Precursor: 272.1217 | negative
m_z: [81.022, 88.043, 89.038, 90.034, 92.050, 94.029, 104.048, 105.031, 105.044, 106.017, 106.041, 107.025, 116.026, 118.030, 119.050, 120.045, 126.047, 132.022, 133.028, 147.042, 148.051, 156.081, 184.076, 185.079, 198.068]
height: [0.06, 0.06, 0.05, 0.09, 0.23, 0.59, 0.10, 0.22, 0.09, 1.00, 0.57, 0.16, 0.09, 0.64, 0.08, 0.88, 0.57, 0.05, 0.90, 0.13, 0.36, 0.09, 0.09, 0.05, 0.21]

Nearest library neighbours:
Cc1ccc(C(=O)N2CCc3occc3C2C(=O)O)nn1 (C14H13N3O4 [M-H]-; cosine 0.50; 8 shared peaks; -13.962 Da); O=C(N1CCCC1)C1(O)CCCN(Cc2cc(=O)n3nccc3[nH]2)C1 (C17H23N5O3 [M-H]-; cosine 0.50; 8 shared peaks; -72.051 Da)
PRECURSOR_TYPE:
[M-H]-
Determine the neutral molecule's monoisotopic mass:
273.1289
Top-ranked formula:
C12H17F2N3O2
Which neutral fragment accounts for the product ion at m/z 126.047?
C7H11FO2
Canonical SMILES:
Cc1[nH]nc(C(F)F)c1NC(=O)CC1(O)CCCC1
Identity:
N-[3-(difluoromethyl)-5-methyl-1H-pyrazol-4-yl]-2-(1-hydroxycyclopentyl)acetamide
Instrument:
Bruker timsTOF Pro 2
Which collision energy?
60 eV
CCS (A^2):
180.4
